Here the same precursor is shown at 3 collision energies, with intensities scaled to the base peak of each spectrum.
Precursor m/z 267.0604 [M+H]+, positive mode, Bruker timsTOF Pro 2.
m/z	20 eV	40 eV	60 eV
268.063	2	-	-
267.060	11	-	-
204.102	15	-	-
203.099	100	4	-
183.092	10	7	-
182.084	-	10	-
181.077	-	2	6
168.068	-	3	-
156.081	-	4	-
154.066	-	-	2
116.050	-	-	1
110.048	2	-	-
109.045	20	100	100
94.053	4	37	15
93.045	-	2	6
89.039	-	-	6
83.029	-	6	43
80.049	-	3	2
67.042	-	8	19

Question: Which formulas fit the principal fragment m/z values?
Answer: 109.045 C7H6F+; 94.053 C5H6N2+
Question: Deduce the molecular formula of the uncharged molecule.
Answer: C12H11FN2O2S
Question: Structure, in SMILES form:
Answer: O=S(=O)(Cc1ccc(F)cc1)Nc1cccnc1
Question: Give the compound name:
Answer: 1-(4-fluorophenyl)-N-(pyridin-3-yl)methanesulfonamide
